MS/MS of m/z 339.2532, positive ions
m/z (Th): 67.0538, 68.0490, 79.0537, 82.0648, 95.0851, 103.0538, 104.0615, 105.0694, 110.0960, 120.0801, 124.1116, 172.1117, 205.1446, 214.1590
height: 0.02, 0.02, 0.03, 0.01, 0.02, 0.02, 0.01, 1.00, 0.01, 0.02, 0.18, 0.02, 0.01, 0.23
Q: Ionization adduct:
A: [M+H]+
Q: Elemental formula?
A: C21H30N4
Q: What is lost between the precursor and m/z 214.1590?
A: C6H11N3
Q: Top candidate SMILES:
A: CC(C)(C)c1cn(C2CC3CCC(C2)N3CCc2ccccc2)nn1
Q: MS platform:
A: Orbitrap ID-X
Q: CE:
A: NCE 60
